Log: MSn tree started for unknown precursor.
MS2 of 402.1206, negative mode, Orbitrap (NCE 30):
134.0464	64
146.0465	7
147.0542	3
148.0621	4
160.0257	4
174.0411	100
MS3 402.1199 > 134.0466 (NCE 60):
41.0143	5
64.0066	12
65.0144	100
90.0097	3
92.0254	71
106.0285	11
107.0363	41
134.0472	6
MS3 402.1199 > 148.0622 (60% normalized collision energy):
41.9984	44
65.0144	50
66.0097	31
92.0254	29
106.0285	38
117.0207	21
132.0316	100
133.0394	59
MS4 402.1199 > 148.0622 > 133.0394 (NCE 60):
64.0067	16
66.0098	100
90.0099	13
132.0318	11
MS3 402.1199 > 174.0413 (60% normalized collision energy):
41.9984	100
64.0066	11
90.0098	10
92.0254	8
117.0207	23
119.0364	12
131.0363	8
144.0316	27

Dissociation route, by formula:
C21H16N5O4- -(C16H12O4)-> C5H4N5-
C21H16N5O4- -(C14H12O3)-> C7H4N5O-
{"adduct": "[M-H]-", "formula": "C21H17N5O4", "smiles": "O=C(O)Cn1cnc2c(NC(=O)OC(c3ccccc3)c3ccccc3)ncnc21"}
